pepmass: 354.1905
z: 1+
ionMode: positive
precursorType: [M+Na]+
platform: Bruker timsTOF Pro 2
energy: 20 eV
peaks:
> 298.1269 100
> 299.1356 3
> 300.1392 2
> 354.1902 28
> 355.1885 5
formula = C17H25N5O2
precursor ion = C17H25N5NaO2+
fragments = 298.1269 C13H17N5NaO2+
smiles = CCc1cc(N2CCCCC2C(=O)OC(C)(C)C)n2ncnc2n1
